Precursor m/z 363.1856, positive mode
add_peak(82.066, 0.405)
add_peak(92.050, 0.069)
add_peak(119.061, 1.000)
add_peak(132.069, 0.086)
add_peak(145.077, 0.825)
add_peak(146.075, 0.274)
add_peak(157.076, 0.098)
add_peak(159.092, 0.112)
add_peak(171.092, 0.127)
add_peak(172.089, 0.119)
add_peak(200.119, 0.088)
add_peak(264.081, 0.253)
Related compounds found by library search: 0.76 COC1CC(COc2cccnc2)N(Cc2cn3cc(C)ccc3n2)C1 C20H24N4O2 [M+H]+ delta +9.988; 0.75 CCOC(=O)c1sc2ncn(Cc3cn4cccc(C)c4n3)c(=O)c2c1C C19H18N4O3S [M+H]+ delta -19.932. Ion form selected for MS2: [M+H]+. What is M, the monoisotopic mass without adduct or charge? 362.1776. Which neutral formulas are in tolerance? C18H23F5N2 (+0.5 ppm), C16H20F2N8 (+1.2 ppm), C18H32ClO3P (+1.6 ppm), C18H26N4O2S (+1.9 ppm), C12H26ClF3N6O (-7.0 ppm); 61 CHNOPSFCl formulas within 10 ppm. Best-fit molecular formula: C18H26N4O2S. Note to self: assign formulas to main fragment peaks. 145.077 C9H9N2+, 119.061 C7H7N2+, 82.066 C5H8N+. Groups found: sulfonamide, benzene ring, piperidine, imidazole. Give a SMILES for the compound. O=S(=O)(N1CCCCCC1)N1CCC(c2nc3ccccc3[nH]2)CC1. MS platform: Bruker timsTOF Pro 2. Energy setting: 60 eV. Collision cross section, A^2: 184.0.
